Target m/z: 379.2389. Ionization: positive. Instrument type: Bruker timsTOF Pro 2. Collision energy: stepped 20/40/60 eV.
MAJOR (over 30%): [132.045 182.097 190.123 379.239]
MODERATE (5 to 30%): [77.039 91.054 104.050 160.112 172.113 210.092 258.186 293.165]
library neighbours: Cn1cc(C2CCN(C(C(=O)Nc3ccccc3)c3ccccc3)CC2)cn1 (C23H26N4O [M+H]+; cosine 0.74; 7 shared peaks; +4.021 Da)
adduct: [M+H]+
neutral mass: 378.2307
candidate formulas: C24H30N2O2 (+2.4 ppm), C16H31F5N2O2 (+2.8 ppm), C20H26N8 (+9.5 ppm), C12H27F5N8 (+9.9 ppm); 36 CHNOPSFCl formulas within 10 ppm
formula: C24H30N2O2
precursor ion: C24H31N2O2+
fragments: 258.186 C17H24NO+; 190.123 C12H16NO+; 182.097 C13H12N+; 132.045 C8H6NO+; 91.054 C7H7+
groups: amide; tertiary amine; benzene ring; piperidine
smiles: O=C(Nc1ccccc1)C(c1ccccc1)N1CCC(OC2CCCC2)CC1
